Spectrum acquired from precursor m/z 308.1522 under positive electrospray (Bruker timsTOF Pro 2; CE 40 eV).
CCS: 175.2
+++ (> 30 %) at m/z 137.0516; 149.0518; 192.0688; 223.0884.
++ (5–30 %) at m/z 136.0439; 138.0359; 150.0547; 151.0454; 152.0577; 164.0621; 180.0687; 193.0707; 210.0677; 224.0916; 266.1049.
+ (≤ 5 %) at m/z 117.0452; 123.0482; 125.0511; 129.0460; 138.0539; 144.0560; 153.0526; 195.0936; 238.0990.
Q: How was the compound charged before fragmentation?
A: [M+H]+
Q: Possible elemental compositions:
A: C13H25NO5S (-1.4 ppm), C9H21F4N5S (-1.5 ppm), C14H18FN5O2 (+1.5 ppm), C17H25NS2 (+6.8 ppm), C11H22FN5O2S (-9.4 ppm); 23 CHNOPSFCl formulas within 10 ppm
Q: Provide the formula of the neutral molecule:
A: C14H18FN5O2
Q: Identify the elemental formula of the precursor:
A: C14H19FN5O2+
Q: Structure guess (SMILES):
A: CCOCC(=O)Nc1ccc(-c2nnnn2C(C)C)c(F)c1
